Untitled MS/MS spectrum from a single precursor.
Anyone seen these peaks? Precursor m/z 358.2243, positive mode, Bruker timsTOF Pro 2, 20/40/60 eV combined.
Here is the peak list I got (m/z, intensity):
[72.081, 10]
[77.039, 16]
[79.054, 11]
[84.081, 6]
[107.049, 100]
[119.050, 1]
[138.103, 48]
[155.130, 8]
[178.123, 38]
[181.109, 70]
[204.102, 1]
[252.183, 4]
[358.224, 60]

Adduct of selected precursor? [M+H]+. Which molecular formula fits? C19H27N5O2. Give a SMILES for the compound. CC1(C)CN(C(=O)NCc2n[nH]c(C(C)(C)C)n2)Cc2ccccc2O1. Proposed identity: N-[(5-tert-butyl-1H-1,2,4-triazol-3-yl)methyl]-2,2-dimethyl-2,3,4,5-tetrahydro-1,4-benzoxazepine-4-carboxamide.
